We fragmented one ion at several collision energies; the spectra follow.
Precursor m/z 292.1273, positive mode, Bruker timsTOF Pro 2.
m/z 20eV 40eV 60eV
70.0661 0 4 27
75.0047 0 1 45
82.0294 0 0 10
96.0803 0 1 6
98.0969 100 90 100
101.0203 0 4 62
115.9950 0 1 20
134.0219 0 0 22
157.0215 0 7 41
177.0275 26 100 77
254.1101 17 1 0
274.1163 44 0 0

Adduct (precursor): [M+H]+. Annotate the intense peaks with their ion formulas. 274.1163 C12H15F3N3O+, 254.1101 C12H14F2N3O+, 177.0275 C6H4F3N2O+, 134.0219 C5H3F3N+, 98.0969 C6H12N+, 70.0661 C4H8N+. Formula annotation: C12H16F3N3O2. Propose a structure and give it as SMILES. Cc1[nH]nc(C(F)(F)F)c1C(=O)N1CCCC(C)(O)C1.
